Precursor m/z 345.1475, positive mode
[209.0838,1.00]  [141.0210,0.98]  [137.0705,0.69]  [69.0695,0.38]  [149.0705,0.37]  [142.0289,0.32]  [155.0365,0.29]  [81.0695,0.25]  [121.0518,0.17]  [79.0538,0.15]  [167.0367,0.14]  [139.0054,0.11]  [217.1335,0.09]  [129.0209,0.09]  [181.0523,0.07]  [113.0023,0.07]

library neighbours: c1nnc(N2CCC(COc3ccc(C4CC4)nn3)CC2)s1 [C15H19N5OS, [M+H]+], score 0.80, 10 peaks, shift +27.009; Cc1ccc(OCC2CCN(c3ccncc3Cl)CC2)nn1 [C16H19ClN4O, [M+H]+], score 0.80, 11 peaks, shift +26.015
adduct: [M+H]+
neutral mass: 344.1404
formula: C18H21ClN4O
fragments: 209.0838 C11H14ClN2+; 155.0365 C7H8ClN2+; 149.0705 C8H9N2O+; 142.0289 C9H4NO+; 141.0210 C6H6ClN2+; 137.0705 C7H9N2O+; 81.0695 C6H9+; 69.0695 C5H9+
smiles: O=c1ccc(C2CC2)nn1CC1CCN(c2ccncc2Cl)CC1
instrument: Orbitrap ID-X
collision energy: NCE 60%
